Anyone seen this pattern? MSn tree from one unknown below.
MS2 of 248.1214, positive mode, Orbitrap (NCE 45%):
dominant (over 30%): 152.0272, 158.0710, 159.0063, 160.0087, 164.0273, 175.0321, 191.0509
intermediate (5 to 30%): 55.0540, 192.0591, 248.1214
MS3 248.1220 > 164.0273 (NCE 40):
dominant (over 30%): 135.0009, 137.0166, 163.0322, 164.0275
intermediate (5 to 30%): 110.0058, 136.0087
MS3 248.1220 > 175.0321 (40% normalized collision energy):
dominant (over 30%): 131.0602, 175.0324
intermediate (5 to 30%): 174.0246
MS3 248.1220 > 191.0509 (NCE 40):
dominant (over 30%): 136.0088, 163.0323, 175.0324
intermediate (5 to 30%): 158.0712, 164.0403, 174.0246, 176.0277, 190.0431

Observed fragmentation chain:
C13H18N3S+ -(C6H12)-> C7H6N3S+
C13H18N3S+ -(C4H11N)-> C9H7N2S+
C13H18N3S+ -(C4H9)-> C9H9N3S+
Q: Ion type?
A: [M+H-H2O]+
Q: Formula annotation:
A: C13H19N3OS
Q: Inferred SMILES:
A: CC(C)(C)CC(O)CNc1ncnc2ccsc12
